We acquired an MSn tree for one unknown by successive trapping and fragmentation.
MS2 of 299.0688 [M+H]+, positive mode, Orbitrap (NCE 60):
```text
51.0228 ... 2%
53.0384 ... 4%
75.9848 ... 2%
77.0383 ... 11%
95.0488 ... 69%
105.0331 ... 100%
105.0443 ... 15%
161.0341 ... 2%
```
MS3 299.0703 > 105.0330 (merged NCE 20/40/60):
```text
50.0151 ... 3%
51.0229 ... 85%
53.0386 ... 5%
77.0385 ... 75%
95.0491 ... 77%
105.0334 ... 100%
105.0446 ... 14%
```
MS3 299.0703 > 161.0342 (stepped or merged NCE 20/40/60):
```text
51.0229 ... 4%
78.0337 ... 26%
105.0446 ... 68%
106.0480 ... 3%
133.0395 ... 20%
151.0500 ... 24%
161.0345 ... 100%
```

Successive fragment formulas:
C12H15N2O5S+ -(C5H10N2O4S)-> C7H5O+
- Elemental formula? C12H14N2O5S
- SMILES: O=C(O)CNS(=O)(=O)C1CN(C(=O)c2ccccc2)C1
